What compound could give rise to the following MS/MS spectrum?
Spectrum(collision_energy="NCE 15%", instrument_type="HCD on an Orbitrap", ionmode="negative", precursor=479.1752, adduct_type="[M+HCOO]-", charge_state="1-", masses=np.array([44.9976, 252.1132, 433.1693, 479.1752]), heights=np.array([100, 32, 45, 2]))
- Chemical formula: C24H26N4O2S
- Which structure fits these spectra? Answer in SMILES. CC(C)c1ccc(-c2cc3c(=O)n(CCC(=O)NCCc4cccs4)ccn3n2)cc1
